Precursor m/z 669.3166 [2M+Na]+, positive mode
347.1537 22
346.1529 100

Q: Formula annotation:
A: C19H21N3O2
Q: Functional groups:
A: amide, methoxy, benzene ring, pyridine, indole
Q: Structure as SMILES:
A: COCCn1cc(C(=O)NC(C)c2ccccn2)c2ccccc21
Q: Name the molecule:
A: 1-(2-methoxyethyl)-N-[1-(pyridin-2-yl)ethyl]-1H-indole-3-carboxamide
Q: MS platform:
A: Bruker timsTOF Pro 2
Q: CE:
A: 60 eV
Q: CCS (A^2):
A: 259.1
